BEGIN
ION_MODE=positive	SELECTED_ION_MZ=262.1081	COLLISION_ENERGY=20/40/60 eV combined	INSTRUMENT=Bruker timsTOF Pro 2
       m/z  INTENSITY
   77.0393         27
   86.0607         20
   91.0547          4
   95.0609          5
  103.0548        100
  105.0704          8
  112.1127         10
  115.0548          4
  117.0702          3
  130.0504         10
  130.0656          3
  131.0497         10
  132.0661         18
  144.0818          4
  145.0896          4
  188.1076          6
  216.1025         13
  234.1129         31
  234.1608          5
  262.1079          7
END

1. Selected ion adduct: [M+H]+
2. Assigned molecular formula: C14H15NO4
3. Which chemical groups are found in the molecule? carboxylic acid, amide, benzene ring, morpholine
4. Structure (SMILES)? O=C(O)C1COCCN1C(=O)C1Cc2ccccc21
5. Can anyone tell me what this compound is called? 4-{bicyclo[4.2.0]octa-1,3,5-triene-7-carbonyl}morpholine-3-carboxylic acid
